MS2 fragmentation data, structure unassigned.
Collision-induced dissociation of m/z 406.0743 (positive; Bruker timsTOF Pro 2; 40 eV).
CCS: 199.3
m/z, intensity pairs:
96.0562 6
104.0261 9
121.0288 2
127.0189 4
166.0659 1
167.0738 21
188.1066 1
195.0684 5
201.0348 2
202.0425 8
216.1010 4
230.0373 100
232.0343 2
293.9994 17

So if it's [M+H]+, the molecule itself is 406.0743 - 1.0073 = 405.0670 Da.
Formula: C17H16ClN5O3S, +1.9 ppm, RDBE 12 (one of 209 candidates at 10 ppm).
Explained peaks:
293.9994 C13H9ClNO3S+, loss of C4H8N4
96.0562 C4H6N3+, loss of C13H11ClN2O3S
Structure: Cn1ncnc1CNC(=O)c1ccc(S(=O)(=O)Nc2ccccc2Cl)cc1 (C17H16ClN5O3S).
